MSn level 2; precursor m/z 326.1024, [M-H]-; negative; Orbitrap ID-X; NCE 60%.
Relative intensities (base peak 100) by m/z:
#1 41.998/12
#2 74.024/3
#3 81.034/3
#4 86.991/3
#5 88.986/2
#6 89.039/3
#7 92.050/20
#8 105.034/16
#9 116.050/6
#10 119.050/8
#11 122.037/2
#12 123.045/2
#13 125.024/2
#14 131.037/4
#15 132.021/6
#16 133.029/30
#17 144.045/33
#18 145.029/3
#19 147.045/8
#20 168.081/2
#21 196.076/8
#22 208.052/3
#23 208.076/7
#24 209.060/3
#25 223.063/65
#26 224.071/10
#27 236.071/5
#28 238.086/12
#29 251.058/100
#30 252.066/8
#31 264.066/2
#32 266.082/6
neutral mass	327.1107
formula	C18H17NO5
fragments	251.058 C15H9NO3-; 238.086 C15H12NO2-; 147.045 C9H7O2-; 144.045 C9H6NO-; 133.029 C8H5O2-; 105.034 C7H5O-; 92.050 C6H6N-; 41.998 CNO-
diagnostic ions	41.998 = cyanate
smiles	COc1ccc(C=CC(=O)Nc2ccccc2C(=O)O)cc1OC
name	tranilast
